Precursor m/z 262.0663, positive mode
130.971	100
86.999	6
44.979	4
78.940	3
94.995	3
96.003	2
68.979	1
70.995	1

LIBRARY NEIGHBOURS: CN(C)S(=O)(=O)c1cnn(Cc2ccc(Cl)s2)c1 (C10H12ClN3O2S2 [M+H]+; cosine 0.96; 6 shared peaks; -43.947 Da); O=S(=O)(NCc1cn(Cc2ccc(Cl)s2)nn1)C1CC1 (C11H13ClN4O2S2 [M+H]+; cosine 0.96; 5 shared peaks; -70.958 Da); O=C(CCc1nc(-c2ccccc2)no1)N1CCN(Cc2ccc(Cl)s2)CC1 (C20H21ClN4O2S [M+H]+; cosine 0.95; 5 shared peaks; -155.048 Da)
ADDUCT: [M+H]+
FORMULA: C11H16ClNO2S
FRAGMENTS: 130.971 C5H4ClS+
SMILES: c1(CN(CC)CCCC(=O)O)ccc(Cl)s1
INSTRUMENT: Orbitrap ID-X
COLLISION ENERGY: NCE 60%
